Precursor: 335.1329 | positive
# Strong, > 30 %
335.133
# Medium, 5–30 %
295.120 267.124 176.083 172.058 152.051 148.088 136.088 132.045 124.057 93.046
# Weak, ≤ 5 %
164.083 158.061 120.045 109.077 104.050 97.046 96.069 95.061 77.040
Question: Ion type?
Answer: [M+H]+
Question: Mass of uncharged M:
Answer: 334.1241
Question: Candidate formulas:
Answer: C10H22Cl2F2N6 (+1.5 ppm), C10H18F4N4O4 (-2.4 ppm), C16H16F2N4O2 (+4.5 ppm); 67 CHNOPSFCl formulas within 10 ppm
Question: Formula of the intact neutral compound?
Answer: C16H16F2N4O2
Question: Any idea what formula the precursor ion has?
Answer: C16H17F2N4O2+
Question: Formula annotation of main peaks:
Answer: 267.124 C15H15N4O+, 172.058 C8H8F2NO+, 152.051 C8H7FNO+
Question: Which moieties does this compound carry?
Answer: lactam, benzene ring
Question: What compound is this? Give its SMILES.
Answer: Cc1cncc(NC2CCN(c3ccccc3OC(F)F)C2=O)n1
Question: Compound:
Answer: 1-[2-(difluoromethoxy)phenyl]-3-[(6-methylpyrazin-2-yl)amino]pyrrolidin-2-one
Question: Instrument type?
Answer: Bruker timsTOF Pro 2
Question: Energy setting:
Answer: 20/40/60 eV combined
Question: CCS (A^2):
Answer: 171.2
